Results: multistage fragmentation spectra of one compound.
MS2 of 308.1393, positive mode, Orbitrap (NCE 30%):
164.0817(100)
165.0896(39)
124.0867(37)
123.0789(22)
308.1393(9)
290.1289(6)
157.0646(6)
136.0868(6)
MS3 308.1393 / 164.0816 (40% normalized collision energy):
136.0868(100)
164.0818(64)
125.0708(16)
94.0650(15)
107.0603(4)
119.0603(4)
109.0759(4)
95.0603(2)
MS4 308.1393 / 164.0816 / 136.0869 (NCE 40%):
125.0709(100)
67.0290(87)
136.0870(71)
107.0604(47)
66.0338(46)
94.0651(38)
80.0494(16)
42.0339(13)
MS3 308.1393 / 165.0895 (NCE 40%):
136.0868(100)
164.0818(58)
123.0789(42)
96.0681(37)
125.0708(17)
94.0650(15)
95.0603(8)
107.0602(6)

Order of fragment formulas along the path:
C18H18N3O2+, minus C10H8O gives C8H10N3O+, minus CO gives C7H10N3+
C18H18N3O2+, minus C10H7O gives C8H11N3O+
{"adduct": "[M+H]+", "formula": "C18H17N3O2", "smiles": "Cc1cc(C)nc(NC(=O)COc2ccc3ccccc3c2)n1"}
